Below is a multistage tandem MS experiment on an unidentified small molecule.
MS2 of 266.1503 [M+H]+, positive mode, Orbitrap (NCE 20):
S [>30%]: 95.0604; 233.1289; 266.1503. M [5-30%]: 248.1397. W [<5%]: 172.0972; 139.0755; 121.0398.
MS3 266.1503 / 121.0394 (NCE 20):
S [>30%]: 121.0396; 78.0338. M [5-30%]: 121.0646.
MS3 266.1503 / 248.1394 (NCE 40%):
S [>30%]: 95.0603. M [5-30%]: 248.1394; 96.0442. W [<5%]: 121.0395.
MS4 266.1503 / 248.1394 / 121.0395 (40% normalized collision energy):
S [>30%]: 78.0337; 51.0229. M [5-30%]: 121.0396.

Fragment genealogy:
C13H20N3O3+, minus C7H15NO2 gives C6H5N2O+
C13H20N3O3+, minus H2O gives C13H18N3O2+, minus C7H13NO gives C6H5N2O+
1. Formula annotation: C13H19N3O3
2. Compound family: Pyridines and derivatives
3. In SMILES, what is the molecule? O=C(CCCCCCC(=O)Nc1cccnc1)NO
4. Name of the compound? pyroxamide
